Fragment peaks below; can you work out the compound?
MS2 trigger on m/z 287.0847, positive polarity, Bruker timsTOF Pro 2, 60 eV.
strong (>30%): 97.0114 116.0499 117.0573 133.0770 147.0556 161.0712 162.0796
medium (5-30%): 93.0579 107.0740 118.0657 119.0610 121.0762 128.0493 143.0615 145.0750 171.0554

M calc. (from [M+H]+): 287.0847 - 1.0073 = 286.0774 Da
44 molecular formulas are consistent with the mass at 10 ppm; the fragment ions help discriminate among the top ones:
C15H14N2O2S -0.6 ppm, 100%
C10H15ClN6S +2.4 ppm, 100%
C8H11FN8OS +4.8 ppm, 100%
Coverage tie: C15H14N2O2S and C10H15ClN6S. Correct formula C15H14N2O2S, mass error -0.6 ppm, RDBE 10.
Breaking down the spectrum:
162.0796 C9H10N2O+, loss of C6H5OS
161.0712 C9H9N2O+, loss of C6H6OS
147.0556 C8H7N2O+, loss of C7H8OS
133.0770 C8H9N2+, loss of C7H6O2S
128.0493 C9H6N+, loss of C6H9NO2S
118.0657 C8H8N+, loss of C7H7NO2S
117.0573 C8H7N+, loss of C7H8NO2S
116.0499 C8H6N+, loss of C7H9NO2S
97.0114 C5H5S+, loss of C10H10N2O2
Fragment-to-structure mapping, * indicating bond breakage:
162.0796 *Nc1ccc2c(c1)CCC(=O)N2
161.0712 *Nc1ccc2c(c1)CCC(=O)N2
97.0114 *Cc1cccs1
Annotated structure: N-(2-oxo-1,2,3,4-tetrahydroquinolin-6-yl)-2-(thiophen-2-yl)acetamide (C15H14N2O2S), c1ccc(CC(=O)Nc2ccc3c(c2)CCC(=O)N3)s1
